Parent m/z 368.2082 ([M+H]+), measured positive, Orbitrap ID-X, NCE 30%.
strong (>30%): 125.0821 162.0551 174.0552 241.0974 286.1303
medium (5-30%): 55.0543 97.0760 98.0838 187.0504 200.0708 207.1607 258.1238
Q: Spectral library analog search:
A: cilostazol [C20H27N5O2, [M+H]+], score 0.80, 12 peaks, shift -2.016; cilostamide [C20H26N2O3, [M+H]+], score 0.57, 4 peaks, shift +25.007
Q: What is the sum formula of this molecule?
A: C20H25N5O2
Q: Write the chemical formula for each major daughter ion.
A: 286.1303 C14H16N5O2+; 174.0552 C10H8NO2+; 162.0551 C9H8NO2+; 125.0821 C5H9N4+; 55.0543 C4H7+
Q: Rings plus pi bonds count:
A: 11
Q: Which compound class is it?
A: Organoheterocyclic compounds > Quinolines and derivatives > Quinolones and derivatives
Q: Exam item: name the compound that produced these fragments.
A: 3,4-Dehydro Cilostazol
Q: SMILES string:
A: C(CCCOc1ccc2[nH]c(=O)ccc2c1)c1nnnn1C1CCCCC1
